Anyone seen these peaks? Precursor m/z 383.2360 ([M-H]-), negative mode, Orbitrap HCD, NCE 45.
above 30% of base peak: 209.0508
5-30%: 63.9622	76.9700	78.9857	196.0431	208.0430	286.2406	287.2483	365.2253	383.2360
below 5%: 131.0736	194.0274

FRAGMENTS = 365.2253 C20H33N2O2S-; 287.2483 C19H31N2-; 209.0508 C10H11NO2S-; 78.9857 CH3O2S-; 76.9700 CHO2S-
FORMULA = C20H36N2O3S
RDBE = 4
SMILES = CCCCCCCN(CC)CCCC(O)c1ccc(NS(C)(=O)=O)cc1
NAME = Ibutilide
